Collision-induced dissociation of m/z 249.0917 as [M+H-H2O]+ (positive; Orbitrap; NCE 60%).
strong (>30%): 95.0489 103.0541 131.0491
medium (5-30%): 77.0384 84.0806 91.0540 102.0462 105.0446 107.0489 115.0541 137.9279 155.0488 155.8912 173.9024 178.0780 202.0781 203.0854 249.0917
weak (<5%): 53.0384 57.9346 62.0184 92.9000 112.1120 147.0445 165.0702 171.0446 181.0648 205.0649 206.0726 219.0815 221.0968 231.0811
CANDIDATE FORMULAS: C12H17F3OS (-0.9 ppm), C8H16FN4O3P (+2.2 ppm), C17H14O3 (+2.6 ppm), C5H14F4N6S (+4.9 ppm); 13 CHNOPSFCl formulas within 5 ppm
FORMULA: C17H14O3
DIAGNOSTIC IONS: 91.0540 = benzyl/tropylium; 77.0384 = phenyl
SMILES: O=C(C=Cc1ccccc1O)C=Cc1ccccc1O
NAME: 2-HBA
